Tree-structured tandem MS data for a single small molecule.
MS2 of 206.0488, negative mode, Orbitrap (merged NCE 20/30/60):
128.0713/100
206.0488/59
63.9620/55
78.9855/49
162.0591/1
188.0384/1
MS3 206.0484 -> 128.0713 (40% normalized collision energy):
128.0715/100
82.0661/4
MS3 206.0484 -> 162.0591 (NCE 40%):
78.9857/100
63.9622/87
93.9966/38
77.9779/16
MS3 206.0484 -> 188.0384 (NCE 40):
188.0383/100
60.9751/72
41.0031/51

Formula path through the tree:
C7H12NO4S- -(CH2O2S)-> C6H10NO2-
C7H12NO4S- -(CO2)-> C6H12NO2S-
C7H12NO4S- -(H2O)-> C7H10NO3S-
Adduct: [M-H]-
Formula: C7H13NO4S
Smiles: CS(=O)(=O)N1CCCCC1C(=O)O
Name: 1-(methylsulfonyl)piperidine-2-carboxylic acid
